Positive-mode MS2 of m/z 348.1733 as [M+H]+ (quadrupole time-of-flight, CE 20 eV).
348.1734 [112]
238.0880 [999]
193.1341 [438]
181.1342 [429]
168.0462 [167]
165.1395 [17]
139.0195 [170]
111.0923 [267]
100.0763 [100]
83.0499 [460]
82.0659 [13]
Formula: C18H22FN3O3
Precursor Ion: C18H23FN3O3+
Fragments: 238.0880 C12H13FNO3+, 193.1341 C11H17N2O+, 168.0462 C8H7FNO2+, 139.0195 C7H4FO2+, 111.0923 C6H11N2+, 100.0763 C5H10NO+, 83.0499 C5H7O+
Smiles: Cc1nn(C)c(C)c1C1OCCC1CNC(=O)c1ccc(F)cc1O
Name: rac-4-fluoro-2-hydroxy-N-{[(2R,3S)-2-(1,3,5-trimethyl-1H-pyrazol-4-yl)oxolan-3-yl]methyl}benzamide
